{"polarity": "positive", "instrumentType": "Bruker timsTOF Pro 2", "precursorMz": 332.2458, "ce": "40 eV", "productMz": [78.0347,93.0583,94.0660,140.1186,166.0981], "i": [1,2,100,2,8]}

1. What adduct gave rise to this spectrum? [M+H]+
2. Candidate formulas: C18H29N5O (+4.0 ppm), C18H37NS2 (+5.4 ppm), C13H29F4N5 (+7.9 ppm); 8 CHNOPSFCl formulas within 10 ppm
3. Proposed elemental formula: C18H29N5O
4. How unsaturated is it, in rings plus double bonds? 7
5. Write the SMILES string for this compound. Cn1ccc(CNC(=O)Nc2cc(C(C)(C)C)nn2C(C)(C)C)c1
